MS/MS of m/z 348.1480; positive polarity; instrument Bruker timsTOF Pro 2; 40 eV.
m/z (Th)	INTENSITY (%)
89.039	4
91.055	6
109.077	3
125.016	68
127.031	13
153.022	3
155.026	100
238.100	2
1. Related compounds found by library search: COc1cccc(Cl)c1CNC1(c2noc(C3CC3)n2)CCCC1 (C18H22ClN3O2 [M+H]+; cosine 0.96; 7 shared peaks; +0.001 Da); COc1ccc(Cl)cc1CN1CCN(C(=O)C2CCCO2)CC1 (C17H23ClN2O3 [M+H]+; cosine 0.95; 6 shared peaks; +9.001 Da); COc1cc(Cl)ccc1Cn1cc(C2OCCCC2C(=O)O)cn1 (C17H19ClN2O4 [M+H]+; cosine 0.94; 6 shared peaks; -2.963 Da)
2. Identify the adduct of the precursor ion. [M+H]+
3. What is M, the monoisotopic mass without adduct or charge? 347.1401
4. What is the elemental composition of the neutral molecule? C18H22ClN3O2
5. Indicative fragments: 125.016 = chlorobenzyl, 91.055 = benzyl/tropylium
6. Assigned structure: COc1ccc(Cl)cc1CNC1(c2noc(C3CC3)n2)CCCC1
7. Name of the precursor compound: N-[(5-chloro-2-methoxyphenyl)methyl]-1-(5-cyclopropyl-1,2,4-oxadiazol-3-yl)cyclopentan-1-amine
